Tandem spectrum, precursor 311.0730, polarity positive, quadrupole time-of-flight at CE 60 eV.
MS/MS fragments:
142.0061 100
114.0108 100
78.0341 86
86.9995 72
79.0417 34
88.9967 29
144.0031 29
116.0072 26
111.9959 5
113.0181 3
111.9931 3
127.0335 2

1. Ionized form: [M+H]+
2. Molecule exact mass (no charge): 310.0655
3. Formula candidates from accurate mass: C13H15ClN4OS (+0.7 ppm), C9H14F4O7 (-5.9 ppm), C13H9F3N4O2 (-6.6 ppm), C8H17F2O8P (+9.1 ppm); 71 CHNOPSFCl formulas within 10 ppm
4. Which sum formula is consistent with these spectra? C13H15ClN4OS
5. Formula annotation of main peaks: 142.0061 C6H5ClNO+, 114.0108 C5H5ClN+, 78.0341 C5H4N+
6. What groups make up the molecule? amide, piperazine, thiazole, aryl chloride
7. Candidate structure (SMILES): Cn1cc(Cl)cc1C(=O)N1CCN(c2nccs2)CC1
